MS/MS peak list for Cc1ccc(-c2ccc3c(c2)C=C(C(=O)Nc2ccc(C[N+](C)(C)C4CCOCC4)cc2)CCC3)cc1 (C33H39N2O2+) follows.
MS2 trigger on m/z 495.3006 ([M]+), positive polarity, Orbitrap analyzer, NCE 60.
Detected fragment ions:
233.1327 999
261.1276 308
218.1092 272
205.1013 124
192.0934 76
130.1226 56
203.0855 51
179.0858 27
191.0858 23
193.1011 22
